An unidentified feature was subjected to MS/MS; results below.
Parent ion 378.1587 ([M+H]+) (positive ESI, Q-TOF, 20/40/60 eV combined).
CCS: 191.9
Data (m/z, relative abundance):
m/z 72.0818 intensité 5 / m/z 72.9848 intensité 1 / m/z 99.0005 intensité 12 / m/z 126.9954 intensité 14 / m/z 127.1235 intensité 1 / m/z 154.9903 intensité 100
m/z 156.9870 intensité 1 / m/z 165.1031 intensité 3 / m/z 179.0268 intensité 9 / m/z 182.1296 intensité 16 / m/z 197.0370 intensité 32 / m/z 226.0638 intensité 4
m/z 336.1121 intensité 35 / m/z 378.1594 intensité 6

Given [M+H]+, one obtains M = 378.1587 - 1.0073 = 377.1514 Da.
Formula: C19H24ClN3O3, +2.1 ppm, RDBE 9 (one of 96 candidates at 10 ppm).
Diagnostic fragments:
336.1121 C16H19ClN3O3+, loss of propene (C3H6)
197.0370 C10H10ClO2+, loss of C9H15N3O
182.1296 C9H16N3O+, loss of C10H9ClO2
154.9903 C7H4ClO2+, loss of C12H21N3O
126.9954 C6H4ClO+, loss of C13H21N3O2
Solution: 5-chloro-N-[1-(3-cyclopropyl-1,2,4-oxadiazol-5-yl)-2-methylpropyl]-2-(propan-2-yloxy)benzamide (C19H24ClN3O3), SMILES CC(C)Oc1ccc(Cl)cc1C(=O)NC(c1nc(C2CC2)no1)C(C)C.
